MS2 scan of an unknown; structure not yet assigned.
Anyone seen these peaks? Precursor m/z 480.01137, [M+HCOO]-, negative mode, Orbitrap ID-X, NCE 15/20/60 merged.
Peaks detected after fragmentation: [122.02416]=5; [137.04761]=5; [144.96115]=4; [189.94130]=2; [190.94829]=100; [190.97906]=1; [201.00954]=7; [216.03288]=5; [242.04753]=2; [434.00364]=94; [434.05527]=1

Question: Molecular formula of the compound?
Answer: C17H19Cl2NO4S2
Question: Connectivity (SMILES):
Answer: COc1ccc(S(=O)(=O)NCCSCc2ccc(Cl)cc2Cl)cc1OC
